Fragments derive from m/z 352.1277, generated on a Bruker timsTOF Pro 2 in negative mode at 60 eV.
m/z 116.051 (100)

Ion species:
[M-H]-
Give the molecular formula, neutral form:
C17H18F3N3O2
Formula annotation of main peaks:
116.051 C8H6N-
Resolved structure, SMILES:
CCn1c(C(=O)NC2CCN(CC(F)(F)F)C2=O)cc2ccccc21
